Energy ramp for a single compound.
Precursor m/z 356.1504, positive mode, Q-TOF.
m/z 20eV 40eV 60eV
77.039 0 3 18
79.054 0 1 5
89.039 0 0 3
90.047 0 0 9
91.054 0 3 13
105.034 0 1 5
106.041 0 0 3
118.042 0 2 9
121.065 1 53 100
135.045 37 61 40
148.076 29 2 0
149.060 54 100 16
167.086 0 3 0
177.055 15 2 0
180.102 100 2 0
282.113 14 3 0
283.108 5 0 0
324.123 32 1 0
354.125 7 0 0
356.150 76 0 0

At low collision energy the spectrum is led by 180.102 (C10H14NO2+); at high energy, 121.065 (C8H9O+) takes over.
Q: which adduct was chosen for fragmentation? [M+H]+. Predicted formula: C20H21NO5. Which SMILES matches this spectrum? COC(=O)c1ccc(CN(C)C(=O)CCc2ccc3c(c2)OCO3)cc1.
